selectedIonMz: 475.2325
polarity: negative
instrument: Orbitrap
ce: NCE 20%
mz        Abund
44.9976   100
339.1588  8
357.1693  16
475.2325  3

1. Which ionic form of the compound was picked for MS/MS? [M+HCOO]-
2. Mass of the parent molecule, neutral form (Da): 430.2355
3. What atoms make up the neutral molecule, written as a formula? C25H34O6
4. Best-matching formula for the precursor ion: C26H35O8-
5. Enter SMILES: C(=O)(CO)C12OC(CCC)OC1CC1C3CCC4=CC(=O)C=CC4(C)C3C(O)CC12C
6. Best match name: budesonide
